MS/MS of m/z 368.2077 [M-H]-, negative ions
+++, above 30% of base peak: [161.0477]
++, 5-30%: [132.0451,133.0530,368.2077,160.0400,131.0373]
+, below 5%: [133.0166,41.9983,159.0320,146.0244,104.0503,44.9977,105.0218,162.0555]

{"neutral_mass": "369.2165", "candidate_formulas": "C15H27F4N5O (-0.5 ppm), C20H27N5O2 (-4.1 ppm), C11H29FN9O2P (-4.4 ppm), C12H29ClFN9O (-4.8 ppm); 17 CHNOPSFCl formulas within 5 ppm", "formula": "C20H27N5O2", "fragments": "160.0400 C9H6NO2-; 132.0451 C8H6NO-; 41.9983 CNO-", "class": "Quinolines and derivatives / Quinolones and derivatives", "smiles": "O=C1CCc2cc(OCCCCc3nnnn3C3CCCCC3)ccc2N1", "name": "cilostazol", "instrument": "Orbitrap ID-X, MSn scans merged into one pseudo-MS2", "collision_energy": "merged NCE 20/30/40/60"}
